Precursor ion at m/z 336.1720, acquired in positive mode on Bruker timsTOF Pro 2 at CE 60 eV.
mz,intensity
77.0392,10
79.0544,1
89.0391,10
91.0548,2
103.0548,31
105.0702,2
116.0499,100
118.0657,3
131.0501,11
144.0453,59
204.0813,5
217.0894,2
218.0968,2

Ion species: [M+H]+
Give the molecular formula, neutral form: C20H21N3O2
Deduced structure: CN(C)C(=O)c1cccc(CCNC(=O)c2ccc3cc[nH]c3c2)c1
So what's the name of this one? N-{2-[3-(dimethylcarbamoyl)phenyl]ethyl}-1H-indole-6-carboxamide
